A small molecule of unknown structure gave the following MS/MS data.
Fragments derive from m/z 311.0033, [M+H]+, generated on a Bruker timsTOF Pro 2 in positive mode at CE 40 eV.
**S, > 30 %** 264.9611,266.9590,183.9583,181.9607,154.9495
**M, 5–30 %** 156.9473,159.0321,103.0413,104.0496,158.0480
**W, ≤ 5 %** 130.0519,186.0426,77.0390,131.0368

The [M+H]+ assignment implies a neutral mass of 311.0033 - 1.0073 = 309.9960 Da.
Allowing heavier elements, C12H11BrN2O3 fits at +2.3 ppm (RDBE 8).
Assigned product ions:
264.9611 C10H6BrN2O2+, loss of ethanol (C2H6O)
158.0480 C9H6N2O+, loss of C3H6BrO2
154.9495 C6H4Br+, loss of C6H8N2O3
Annotated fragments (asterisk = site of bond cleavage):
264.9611 *C(=O)c1nn(-c2ccc(Br)cc2)cc1O
158.0480 *c1ccc(-n2cc(O)c(*)n2)cc1
154.9495 *c1ccc(Br)cc1
Matched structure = ethyl 1-(4-bromophenyl)-4-hydroxy-1H-pyrazole-3-carboxylate, C12H11BrN2O3, c1(O)cn(-c2ccc(Br)cc2)nc1C(=O)OCC
